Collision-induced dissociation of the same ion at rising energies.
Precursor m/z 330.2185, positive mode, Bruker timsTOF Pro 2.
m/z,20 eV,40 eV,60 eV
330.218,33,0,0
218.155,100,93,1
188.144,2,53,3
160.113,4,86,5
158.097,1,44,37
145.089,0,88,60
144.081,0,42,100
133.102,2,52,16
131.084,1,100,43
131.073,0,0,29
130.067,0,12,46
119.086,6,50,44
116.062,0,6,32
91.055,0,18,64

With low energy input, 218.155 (C14H20NO+) is the prominent product ion; with high energy input, 144.081 (C10H10N+) is.
adduct	[M+H]+
formula	C19H27N3O2
smiles	Cc1ccc(C)c(C2CN(Cc3noc(CCC)n3)C(C)CO2)c1
